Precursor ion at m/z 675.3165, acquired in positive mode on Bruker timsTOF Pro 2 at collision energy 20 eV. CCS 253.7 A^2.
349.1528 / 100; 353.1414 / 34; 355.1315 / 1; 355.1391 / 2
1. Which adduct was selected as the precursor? [2M+Na]+
2. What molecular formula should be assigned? C19H22N2O3
3. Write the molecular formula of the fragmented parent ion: C38H44N4NaO6+
